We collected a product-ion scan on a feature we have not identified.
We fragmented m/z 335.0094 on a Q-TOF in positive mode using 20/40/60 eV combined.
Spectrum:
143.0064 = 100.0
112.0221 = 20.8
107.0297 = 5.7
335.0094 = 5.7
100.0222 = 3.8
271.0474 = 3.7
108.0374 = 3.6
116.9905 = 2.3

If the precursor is [M+H]+, then M = 335.0094 - 1.0073 = 334.0021 Da.
Taking C12H12ClFN2O2S2 from the 114 candidates at 10 ppm (+2.5 ppm error, RDBE 7).
Consistent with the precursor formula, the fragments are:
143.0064 C7H5ClF+, loss of C5H8N2O2S2
108.0374 C7H5F+, loss of C5H8ClN2O2S2
107.0297 C7H4F+, loss of C5H9ClN2O2S2
Fragment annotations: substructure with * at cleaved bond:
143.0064 *Cc1cc(Cl)ccc1F
108.0374 *Cc1cc(*)ccc1F
107.0297 *Cc1cc(*)ccc1F
The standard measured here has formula C12H12ClFN2O2S2 and structure Cc1cnc(CNS(=O)(=O)Cc2cc(Cl)ccc2F)s1.
